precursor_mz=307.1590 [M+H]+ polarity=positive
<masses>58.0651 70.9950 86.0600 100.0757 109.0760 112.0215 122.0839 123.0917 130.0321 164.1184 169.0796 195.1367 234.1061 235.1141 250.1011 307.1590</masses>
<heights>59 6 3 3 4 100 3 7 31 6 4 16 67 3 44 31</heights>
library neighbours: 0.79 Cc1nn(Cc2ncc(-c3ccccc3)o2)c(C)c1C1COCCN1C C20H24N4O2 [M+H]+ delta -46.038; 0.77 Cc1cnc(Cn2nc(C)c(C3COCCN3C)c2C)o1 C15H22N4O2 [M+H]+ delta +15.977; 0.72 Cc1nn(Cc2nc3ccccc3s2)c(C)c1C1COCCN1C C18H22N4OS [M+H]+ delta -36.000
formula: C15H22N4OS
diagnostic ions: 100.0757 = methylene-morpholinium
smiles: Cc1nc(Cn2nc(C)c(C3COCCN3C)c2C)cs1
instrument: Orbitrap ID-X
collision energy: 30% (normalized)
